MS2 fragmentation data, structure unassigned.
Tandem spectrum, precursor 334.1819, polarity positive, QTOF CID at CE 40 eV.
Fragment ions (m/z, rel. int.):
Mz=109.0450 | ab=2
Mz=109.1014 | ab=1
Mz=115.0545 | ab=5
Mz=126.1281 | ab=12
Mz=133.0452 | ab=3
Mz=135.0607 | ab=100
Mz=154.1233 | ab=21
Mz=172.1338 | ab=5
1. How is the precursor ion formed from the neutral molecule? [M+H]+
2. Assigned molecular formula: C19H24FNO3
3. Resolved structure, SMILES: CC(C)(C(=O)O)C1CCCN(C(=O)C2CCc3cc(F)ccc32)C1
4. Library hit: 2-[1-(5-fluoro-2,3-dihydro-1H-indene-1-carbonyl)piperidin-3-yl]-2-methylpropanoic acid
